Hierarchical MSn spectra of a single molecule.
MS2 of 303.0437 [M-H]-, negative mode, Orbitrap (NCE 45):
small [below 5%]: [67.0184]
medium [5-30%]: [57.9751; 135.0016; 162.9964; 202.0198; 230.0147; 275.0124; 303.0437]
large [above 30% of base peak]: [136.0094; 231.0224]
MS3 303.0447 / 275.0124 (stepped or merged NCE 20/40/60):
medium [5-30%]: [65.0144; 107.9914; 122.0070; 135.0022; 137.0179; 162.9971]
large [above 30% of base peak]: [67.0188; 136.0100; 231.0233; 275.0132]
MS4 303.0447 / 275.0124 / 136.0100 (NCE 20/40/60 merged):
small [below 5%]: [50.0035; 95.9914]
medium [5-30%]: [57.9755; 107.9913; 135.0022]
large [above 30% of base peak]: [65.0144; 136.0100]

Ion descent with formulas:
C14H11N2O4S-, minus C2H4 gives C12H7N2O4S-, minus C6H3O4 gives C6H4N2S-
{"formula": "C14H12N2O4S", "name": "ethyl 4-cyano-5-(2-furoylamino)-3-methylthiophene-2-carboxylate", "smiles": "CCOC(=O)c1sc(NC(=O)c2ccco2)c(C#N)c1C"}
